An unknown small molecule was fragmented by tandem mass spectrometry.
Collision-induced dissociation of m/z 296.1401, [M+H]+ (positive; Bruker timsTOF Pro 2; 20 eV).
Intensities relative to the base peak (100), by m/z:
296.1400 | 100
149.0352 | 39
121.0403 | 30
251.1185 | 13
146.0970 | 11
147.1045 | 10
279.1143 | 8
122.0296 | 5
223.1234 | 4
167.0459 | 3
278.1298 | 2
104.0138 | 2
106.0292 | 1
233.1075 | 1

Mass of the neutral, [M+H]+ basis: 296.1401 - 1.0073 = 295.1328 Da
Tolerance 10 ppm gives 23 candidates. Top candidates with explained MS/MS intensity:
C14H18FN3O3 -1.3 ppm, 92%
C9H19ClFN7O +1.6 ppm, 68%
C17H17N3O2 +2.5 ppm, 94%
C10H14FN9O +7.8 ppm, 57%
C14H21N3O2S -8.9 ppm, 72%
Highest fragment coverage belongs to C17H17N3O2, which deviates by +2.5 ppm and has RDBE 11.
Observed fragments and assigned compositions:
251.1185 C16H15N2O+, loss of formamide (or NH3 + CO) (CH3NO)
149.0352 C7H5N2O2+, loss of C10H13N
147.1045 C10H13N+, loss of C7H5N2O2
146.0970 C10H12N+, loss of C7H6N2O2
121.0403 C6H5N2O+, loss of C11H13NO
Substructures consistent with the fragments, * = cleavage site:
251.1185 *c1cccc(C(=O)N2CCc3cccc(CC)c32)n1
149.0352 *C(=O)c1cccc(C(N)=O)n1
147.1045 *N1CCc2cccc(CC)c21
146.0970 *N1CCc2cccc(CC)c21
The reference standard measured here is 6-(7-ethyl-2,3-dihydro-1H-indole-1-carbonyl)pyridine-2-carboxamide, C17H17N3O2, CCc1cccc2c1N(C(=O)c1cccc(C(N)=O)n1)CC2.
